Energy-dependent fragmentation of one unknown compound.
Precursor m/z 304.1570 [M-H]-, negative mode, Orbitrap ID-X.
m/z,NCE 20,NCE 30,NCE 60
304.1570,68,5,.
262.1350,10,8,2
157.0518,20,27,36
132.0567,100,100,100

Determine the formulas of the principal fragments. 157.0518 C8H5N4-, 132.0567 C7H6N3-
What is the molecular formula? C18H19N5
Structure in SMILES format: c1ccc2nc3n(c2c1)C(c1ccc(C(C)C)cc1)N=C(N)N3
Compound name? 4-[4-(propan-2-yl)phenyl]-4,10-dihydro[1,3,5]triazino[1,2-a]benzimidazol-2-amine
